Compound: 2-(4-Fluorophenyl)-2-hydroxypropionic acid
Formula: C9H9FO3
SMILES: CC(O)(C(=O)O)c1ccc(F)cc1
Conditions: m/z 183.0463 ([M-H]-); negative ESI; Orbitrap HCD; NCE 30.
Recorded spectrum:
peak_list <- data.frame(mz = c(137.0402, 139.0558, 95.0297, 41.0029),
  abundance = c(100, 31, 7, 4))
